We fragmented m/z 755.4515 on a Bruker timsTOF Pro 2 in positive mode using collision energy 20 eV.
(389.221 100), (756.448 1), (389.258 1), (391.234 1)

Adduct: [2M+Na]+
Formula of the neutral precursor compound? C23H30N2O2
Deduce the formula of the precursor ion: C46H60N4NaO4+
